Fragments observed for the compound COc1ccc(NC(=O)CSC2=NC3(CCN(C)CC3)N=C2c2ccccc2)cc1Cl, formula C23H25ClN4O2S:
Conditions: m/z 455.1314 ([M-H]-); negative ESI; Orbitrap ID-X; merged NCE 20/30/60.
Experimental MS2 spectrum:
[57.975, 27],
[200.042, 64],
[242.129, 19],
[258.107, 100],
[295.052, 13],
[308.061, 26],
[381.148, 52],
[455.131, 39]
